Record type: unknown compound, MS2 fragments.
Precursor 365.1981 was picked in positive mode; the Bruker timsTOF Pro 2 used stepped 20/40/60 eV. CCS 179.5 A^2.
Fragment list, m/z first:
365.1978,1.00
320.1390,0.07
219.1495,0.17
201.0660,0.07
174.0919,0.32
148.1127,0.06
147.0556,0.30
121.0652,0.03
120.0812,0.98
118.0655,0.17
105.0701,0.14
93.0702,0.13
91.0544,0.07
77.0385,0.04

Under [M+H]+, neutral M equals 365.1981 - 1.0073 = 364.1908 Da.
Elemental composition C21H24N4O2 (+2.5 ppm, RDBE 12), picked from 49 formulas within 10 ppm.
Fragment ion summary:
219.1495 C13H19N2O+, loss of C8H6N2O
174.0919 C11H12NO+, loss of C10H13N3O
147.0556 C8H7N2O+, loss of C13H18N2O
120.0812 C8H10N+, loss of C13H15N3O2
118.0655 C8H8N+, loss of C13H17N3O2
105.0701 C8H9+, loss of C13H16N4O2
93.0702 C7H9+, loss of C14H16N4O2
What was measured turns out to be CN(C)Cc1ccccc1CNC(=O)CCn1cnc2ccccc2c1=O, i.e. C21H24N4O2.
